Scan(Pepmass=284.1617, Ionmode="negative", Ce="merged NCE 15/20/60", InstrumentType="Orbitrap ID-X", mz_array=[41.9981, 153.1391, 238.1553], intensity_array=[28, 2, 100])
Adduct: [M+HCOO]-
Candidate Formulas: C12H21N3O2 (+0.5 ppm), C7H22ClN7 (+4.1 ppm), C9H22FN3O3 (-4.3 ppm)
Formula: C12H21N3O2
Precursor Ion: C13H22N3O4-
Fragments: 238.1553 C12H20N3O2-; 41.9981 CNO-
Diagnostic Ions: 41.9981 = cyanate
Class: Pyrimidines and pyrimidine derivatives
Groups: pyrimidine; long alkyl chain
Smiles: CCCCCCCCNc1cc(=O)[nH]c(=O)[nH]1
